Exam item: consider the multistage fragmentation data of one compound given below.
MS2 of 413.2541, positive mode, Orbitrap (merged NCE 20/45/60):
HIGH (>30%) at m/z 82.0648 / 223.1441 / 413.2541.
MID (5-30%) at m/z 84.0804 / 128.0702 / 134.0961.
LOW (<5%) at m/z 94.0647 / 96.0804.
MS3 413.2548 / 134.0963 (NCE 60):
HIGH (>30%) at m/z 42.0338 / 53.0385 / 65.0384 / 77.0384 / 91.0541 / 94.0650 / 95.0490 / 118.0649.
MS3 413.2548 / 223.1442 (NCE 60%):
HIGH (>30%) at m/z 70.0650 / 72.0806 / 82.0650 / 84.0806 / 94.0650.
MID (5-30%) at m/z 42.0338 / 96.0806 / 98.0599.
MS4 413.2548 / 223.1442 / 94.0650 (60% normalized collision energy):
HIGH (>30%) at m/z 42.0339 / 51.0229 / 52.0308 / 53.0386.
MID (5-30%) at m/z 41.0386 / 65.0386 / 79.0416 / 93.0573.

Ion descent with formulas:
C23H33N4O3+, minus C14H21N3O3 gives C9H12N+
C23H33N4O3+, minus C11H14N2O gives C12H19N2O2+, minus C6H11NO2 gives C6H8N+
{"adduct": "[M+H]+", "formula": "C23H32N4O3", "smiles": "CN1CC2(CC3CCC(C2)N3CC(=O)N2CCN(c3ccccc3)CC2)OCC1=O"}
